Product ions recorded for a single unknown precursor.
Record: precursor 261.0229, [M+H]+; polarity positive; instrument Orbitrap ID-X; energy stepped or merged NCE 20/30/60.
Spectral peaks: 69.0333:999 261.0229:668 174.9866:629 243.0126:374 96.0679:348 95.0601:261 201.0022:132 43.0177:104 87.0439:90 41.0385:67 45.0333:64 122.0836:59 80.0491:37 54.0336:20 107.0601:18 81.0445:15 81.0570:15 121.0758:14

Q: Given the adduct [M+H]+, what is the neutral mass? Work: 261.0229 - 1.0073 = 260.0156 Da.
Allowing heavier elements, C9H13BrN2O2 fits at -1.6 ppm (RDBE 4).
Annotated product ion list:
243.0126 C9H12BrN2O+, loss of water (H2O)
201.0022 C7H10BrN2+, loss of acetic acid (C2H4O2)
174.9866 C5H8BrN2+, loss of C4H6O2
96.0679 C5H8N2+, loss of C4H6BrO2
95.0601 C5H7N2+, loss of C4H7BrO2
69.0333 C4H5O+, loss of C5H9BrN2O
43.0177 C2H3O+, loss of C7H11BrN2O
Bond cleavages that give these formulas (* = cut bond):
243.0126 *C(=O)CC(C)n1nc(C)c(Br)c1C
201.0022 *C(C)n1nc(C)c(Br)c1C
174.9866 *n1nc(C)c(Br)c1C
96.0679 *c1c(C)nn(*)c1C
The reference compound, Cc1nn(C(C)CC(=O)O)c(C)c1Br, has the formula C9H13BrN2O2.
